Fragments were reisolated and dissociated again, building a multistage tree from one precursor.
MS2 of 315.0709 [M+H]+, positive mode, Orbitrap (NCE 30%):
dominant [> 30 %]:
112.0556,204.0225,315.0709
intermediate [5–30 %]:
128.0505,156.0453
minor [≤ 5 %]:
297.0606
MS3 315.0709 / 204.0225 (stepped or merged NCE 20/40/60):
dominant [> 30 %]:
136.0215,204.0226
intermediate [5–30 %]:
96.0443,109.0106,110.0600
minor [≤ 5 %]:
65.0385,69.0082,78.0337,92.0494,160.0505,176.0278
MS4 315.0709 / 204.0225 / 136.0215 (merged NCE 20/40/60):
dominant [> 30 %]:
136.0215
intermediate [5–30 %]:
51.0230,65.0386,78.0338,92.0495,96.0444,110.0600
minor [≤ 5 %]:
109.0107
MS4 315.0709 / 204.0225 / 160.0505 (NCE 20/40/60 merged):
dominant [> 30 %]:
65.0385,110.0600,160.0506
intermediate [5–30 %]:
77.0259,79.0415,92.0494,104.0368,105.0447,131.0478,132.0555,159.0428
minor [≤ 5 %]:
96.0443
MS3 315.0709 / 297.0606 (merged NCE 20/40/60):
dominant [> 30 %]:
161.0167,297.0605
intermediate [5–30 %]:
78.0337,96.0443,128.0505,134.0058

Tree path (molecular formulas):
C15H12FN4OS+, minus C6H6FN gives C9H6N3OS+, minus CS gives C8H6N3O+
C15H12FN4OS+, minus H2O gives C15H10FN4S+
formula: C15H11FN4OS
smiles: Cc1cnc(C(=O)Nc2nc(-c3ccccn3)cs2)c(F)c1
